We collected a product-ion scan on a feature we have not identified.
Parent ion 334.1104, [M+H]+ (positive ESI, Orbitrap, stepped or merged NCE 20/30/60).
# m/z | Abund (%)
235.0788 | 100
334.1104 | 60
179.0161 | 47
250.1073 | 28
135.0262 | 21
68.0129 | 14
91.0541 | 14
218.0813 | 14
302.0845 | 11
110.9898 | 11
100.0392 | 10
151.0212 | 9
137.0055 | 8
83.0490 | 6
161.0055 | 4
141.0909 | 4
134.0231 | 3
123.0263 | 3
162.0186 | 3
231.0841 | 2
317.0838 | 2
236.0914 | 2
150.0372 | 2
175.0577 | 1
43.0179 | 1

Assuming [M+H]+, what neutral mass results? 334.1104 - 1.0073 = 333.1031 Da.
Entry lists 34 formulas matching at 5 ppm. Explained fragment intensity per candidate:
C17H19NO4S -1.1 ppm, 99%
C12H20ClN5O2S +1.5 ppm, 86%
C10H19N7O2S2 -3.1 ppm, 86%
C14H20FNO5S -4.5 ppm, 88%
In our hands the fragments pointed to C17H19NO4S: -1.1 ppm, RDBE 9.
Formulas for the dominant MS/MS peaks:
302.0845 C16H16NO3S+, loss of methanol (CH4O)
250.1073 C13H16NO4+, loss of C4H4S
235.0788 C13H15O2S+, loss of C4H5NO2
218.0813 C12H12NO3+, loss of C5H8OS
179.0161 C9H7O2S+, loss of C8H13NO2
135.0262 C8H7S+, loss of C9H13NO4
100.0392 C4H6NO2+, loss of C13H14O2S
91.0541 C7H7+, loss of C10H13NO4S
68.0129 C3H2NO+, loss of C14H18O3S
Fragmentation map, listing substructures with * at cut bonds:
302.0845 *C(=O)C1=C(N)OC2=C(C(=O)CC(C)(C)C2)C1c1cccs1
250.1073 *C1C(C(=O)OC)=C(N)OC2=C1C(=O)CC(C)(C)C2
235.0788 *OC1=C(C(*)c2cccs2)C(=O)CC(C)(C)C1
218.0813 *C(=O)C1=C(N)OC2=C(C(=O)CC(C)(C)C2)C1*
The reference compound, COC(=O)C1=C(N)OC2=C(C(=O)CC(C)(C)C2)C1c1cccs1, has the formula C17H19NO4S.
Configuration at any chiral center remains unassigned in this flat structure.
